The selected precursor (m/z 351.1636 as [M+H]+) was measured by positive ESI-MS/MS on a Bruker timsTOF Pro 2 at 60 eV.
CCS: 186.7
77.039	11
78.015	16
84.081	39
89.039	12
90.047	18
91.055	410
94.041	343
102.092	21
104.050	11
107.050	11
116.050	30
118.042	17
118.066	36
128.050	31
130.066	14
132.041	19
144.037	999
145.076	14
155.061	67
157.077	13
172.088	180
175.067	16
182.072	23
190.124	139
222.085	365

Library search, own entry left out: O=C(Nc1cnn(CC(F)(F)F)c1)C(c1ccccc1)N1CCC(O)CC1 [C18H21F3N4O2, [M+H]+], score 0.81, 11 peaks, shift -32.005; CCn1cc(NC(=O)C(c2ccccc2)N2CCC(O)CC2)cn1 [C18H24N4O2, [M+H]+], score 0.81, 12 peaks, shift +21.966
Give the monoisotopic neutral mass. 350.1554
Candidate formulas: C10H20F2N10S (+0.6 ppm), C17H20F2N4O2 (+2.5 ppm), C11H22F4N4O4 (-4.0 ppm); 57 CHNOPSFCl formulas within 10 ppm
Molecular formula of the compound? C17H20F2N4O2
Which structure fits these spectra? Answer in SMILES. O=C(Nc1cnn(C(F)F)c1)C(c1ccccc1)N1CCC(O)CC1
Which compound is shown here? N-[1-(difluoromethyl)-1H-pyrazol-4-yl]-2-(4-hydroxypiperidin-1-yl)-2-phenylacetamide
